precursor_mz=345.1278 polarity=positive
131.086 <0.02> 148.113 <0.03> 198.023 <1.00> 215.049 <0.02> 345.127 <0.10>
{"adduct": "[M+H]+", "formula": "C18H20N2O3S", "fragments": "198.023 C8H8NO3S+; 148.113 C10H14N+", "smiles": "CS(=O)(=O)Nc1ccc(C(=O)NCC2(c3ccccc3)CC2)cc1", "instrument": "Bruker timsTOF Pro 2", "collision_energy": "20 eV", "ccs": "187.9"}
